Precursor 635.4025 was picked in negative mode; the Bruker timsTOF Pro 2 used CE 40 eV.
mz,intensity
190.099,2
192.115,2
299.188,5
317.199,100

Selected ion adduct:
[2M-H]-
MolecularFormula:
C17H26N4O2
Q: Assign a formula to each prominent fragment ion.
317.199 C17H25N4O2-; 299.188 C17H23N4O-
In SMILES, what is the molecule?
CCc1nnc(C2CC(O)C(CNC(=O)C(C)=C3CCC3)C2)[nH]1
Which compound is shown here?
2-cyclobutylidene-N-{[(1R,2R,4S)-4-(5-ethyl-4H-1,2,4-triazol-3-yl)-2-hydroxycyclopentyl]methyl}propanamide
